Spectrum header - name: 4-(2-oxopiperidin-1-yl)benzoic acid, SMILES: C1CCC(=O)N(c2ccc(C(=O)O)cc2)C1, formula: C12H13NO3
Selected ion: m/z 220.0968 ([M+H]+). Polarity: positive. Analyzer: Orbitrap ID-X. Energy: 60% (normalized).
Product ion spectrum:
Abundant, > 30 %: 55.054, 95.049, 106.065, 117.057, 118.065, 130.065, 132.081, 150.055
